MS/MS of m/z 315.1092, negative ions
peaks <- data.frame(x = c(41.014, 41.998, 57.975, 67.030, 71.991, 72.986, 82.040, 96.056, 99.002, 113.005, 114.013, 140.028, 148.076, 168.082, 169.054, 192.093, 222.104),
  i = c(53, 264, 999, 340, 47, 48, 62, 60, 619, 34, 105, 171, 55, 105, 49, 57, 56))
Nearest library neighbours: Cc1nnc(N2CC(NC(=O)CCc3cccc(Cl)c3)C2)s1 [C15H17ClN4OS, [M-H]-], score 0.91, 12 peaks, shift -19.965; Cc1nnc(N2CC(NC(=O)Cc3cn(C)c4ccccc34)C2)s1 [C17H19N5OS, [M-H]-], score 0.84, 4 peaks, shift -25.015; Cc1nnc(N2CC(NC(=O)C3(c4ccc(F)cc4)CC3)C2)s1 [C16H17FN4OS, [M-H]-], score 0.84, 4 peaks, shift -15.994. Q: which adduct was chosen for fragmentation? [M-H]-. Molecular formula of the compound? C13H18F2N4OS. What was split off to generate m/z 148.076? C4H7F2N3S. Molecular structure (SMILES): Cc1nnc(N2CC(NC(=O)C3CCC(F)(F)CC3)C2)s1. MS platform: Orbitrap ID-X. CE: NCE 60%.
